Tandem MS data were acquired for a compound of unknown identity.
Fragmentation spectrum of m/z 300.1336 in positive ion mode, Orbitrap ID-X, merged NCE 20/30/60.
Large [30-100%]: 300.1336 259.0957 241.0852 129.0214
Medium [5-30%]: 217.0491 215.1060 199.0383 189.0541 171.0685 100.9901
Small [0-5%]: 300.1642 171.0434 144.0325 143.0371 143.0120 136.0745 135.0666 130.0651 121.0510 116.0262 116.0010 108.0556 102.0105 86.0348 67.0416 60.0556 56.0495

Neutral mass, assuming [M+H]+: 300.1336 - 1.0073 = 299.1263 Da.
Formula: C11H18ClN7O, +0.6 ppm, RDBE 6 (one of 15 candidates at 5 ppm).
Product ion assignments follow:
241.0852 C10H14ClN4O+, loss of CH5N3
215.1060 C9H16ClN4+, loss of C2H3N3O
199.0383 C7H8ClN4O+, loss of C4H11N3
171.0434 C6H8ClN4+, loss of C5H11N3O
136.0745 C6H8N4+, loss of C5H11ClN3O
135.0666 C6H7N4+, loss of C5H12ClN3O
Proposed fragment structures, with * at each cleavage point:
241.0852 *C(=O)c1nc(Cl)c(N(CC)C(C)C)nc1N
215.1060 *c1nc(Cl)c(N(CC)C(C)C)nc1N
199.0383 *C(=O)c1nc(Cl)c(N(*)CC)nc1N
171.0434 *c1nc(Cl)c(N(*)CC)nc1N
The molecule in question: EIPA (C11H18ClN7O), SMILES CCN(c1nc(N)c(C(=O)N=C(N)N)nc1Cl)C(C)C.
Isomeric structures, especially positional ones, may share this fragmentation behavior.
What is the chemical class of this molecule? Organoheterocyclic compounds > Diazines > Pyrazines
